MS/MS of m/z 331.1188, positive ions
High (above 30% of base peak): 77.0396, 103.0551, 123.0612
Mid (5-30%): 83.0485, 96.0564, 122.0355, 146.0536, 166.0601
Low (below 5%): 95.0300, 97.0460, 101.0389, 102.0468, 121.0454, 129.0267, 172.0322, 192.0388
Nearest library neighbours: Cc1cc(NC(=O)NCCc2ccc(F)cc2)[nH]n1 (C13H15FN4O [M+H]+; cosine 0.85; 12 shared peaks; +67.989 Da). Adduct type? [M+H]+. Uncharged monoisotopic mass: 330.1104. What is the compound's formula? C14H14F4N4O. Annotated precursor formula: C14H15F4N4O+. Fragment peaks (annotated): 192.0388 C6H5F3N3O+, 172.0322 C6H4F2N3O+, 166.0601 C5H7F3N3+, 122.0355 C5H4N3O+. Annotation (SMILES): n1(CC(F)(F)F)ccc(NC(=O)NCCc2cccc(F)c2)n1. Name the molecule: 1-[2-(3-fluorophenyl)ethyl]-3-[1-(2,2,2-trifluoroethyl)-1H-pyrazol-3-yl]urea. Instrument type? Bruker timsTOF Pro 2. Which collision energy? 60 eV.
